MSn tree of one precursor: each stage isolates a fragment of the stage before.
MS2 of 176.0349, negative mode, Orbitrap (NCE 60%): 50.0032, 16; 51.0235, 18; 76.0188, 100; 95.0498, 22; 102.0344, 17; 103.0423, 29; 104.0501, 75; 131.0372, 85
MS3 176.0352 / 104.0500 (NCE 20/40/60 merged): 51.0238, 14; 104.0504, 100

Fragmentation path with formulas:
C9H6NO3-, minus C2O3 gives C7H6N-
Question: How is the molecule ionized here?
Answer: [M-H]-
Question: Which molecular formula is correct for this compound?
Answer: C9H7NO3
Question: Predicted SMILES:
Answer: O=C(O)c1ccc(-c2ccco2)[nH]1
Question: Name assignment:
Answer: 5-(furan-2-yl)-1H-pyrrole-2-carboxylic acid
